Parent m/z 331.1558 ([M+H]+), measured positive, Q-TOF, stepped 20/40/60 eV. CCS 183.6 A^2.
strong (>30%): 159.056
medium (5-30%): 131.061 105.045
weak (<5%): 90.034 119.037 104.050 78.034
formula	C20H18N4O
smiles	C=CCN(Cc1ccc(C#N)cc1)C(=O)c1nc(C)n2ccccc12
